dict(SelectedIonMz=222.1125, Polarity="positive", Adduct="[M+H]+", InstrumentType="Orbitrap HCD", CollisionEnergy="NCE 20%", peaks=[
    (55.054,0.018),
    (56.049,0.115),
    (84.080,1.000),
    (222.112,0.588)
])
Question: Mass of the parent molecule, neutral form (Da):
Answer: 221.1052
Question: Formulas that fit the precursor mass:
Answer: C12H15NO3 (+0.1 ppm), C10H17F2NS (+1.1 ppm), C7H16ClN5O (+4.0 ppm), C6H16N5O2P (+4.8 ppm)
Question: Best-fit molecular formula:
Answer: C12H15NO3
Question: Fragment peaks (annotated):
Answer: 84.080 C5H10N+; 56.049 C3H6N+
Question: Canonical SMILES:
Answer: c1(OC2CCNCC2)ccc(C(=O)O)cc1
Question: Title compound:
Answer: 4-(4-piperidinyloxy)benzoic acid
